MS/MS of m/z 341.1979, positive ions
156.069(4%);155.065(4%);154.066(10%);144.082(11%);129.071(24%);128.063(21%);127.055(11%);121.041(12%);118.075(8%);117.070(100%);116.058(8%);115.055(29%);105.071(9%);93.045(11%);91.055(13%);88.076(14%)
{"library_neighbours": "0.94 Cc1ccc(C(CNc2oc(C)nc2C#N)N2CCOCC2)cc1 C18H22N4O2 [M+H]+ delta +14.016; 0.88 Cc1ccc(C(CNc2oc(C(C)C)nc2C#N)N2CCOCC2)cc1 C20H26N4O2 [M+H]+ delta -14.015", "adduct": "[M+H]+", "candidate_formulas": "C19H24N4O2 (+2.1 ppm), C9H25FN10OS (-3.3 ppm), C12H29N4O5P (+9.0 ppm), C24H24N2 (-9.8 ppm), C19H29FO2S (+10.0 ppm); 39 CHNOPSFCl formulas within 10 ppm", "formula": "C19H24N4O2", "fragments": "129.071 C10H9+, 128.063 C10H8+, 127.055 C10H7+, 121.041 C6H5N2O+, 117.070 C9H9+, 115.055 C9H7+, 91.055 C7H7+, 88.076 C4H10NO+", "name": "2-ethyl-5-{[2-(4-methylphenyl)-2-(morpholin-4-yl)ethyl]amino}-1,3-oxazole-4-carbonitrile", "smiles": "CCc1nc(C#N)c(NCC(c2ccc(C)cc2)N2CCOCC2)o1", "instrument": "Bruker timsTOF Pro 2", "collision_energy": "60 eV", "ccs": "185.1"}
